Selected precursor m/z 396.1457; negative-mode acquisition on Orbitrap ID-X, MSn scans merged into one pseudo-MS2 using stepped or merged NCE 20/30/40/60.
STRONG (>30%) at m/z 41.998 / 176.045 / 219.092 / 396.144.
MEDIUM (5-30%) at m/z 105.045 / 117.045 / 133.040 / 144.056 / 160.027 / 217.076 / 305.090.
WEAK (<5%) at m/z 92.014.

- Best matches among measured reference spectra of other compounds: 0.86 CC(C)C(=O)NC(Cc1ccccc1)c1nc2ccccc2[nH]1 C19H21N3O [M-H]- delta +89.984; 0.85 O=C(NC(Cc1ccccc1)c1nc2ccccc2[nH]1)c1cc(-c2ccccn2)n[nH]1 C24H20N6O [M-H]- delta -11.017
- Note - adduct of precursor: [M-H]-
- Empirical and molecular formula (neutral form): C23H19N5O2
- Substructure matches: amide, benzene ring, furan, imidazole, pyrazole
- Top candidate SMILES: O=C(NC(Cc1ccccc1)c1nc2ccccc2[nH]1)c1cc(-c2ccco2)[nH]n1
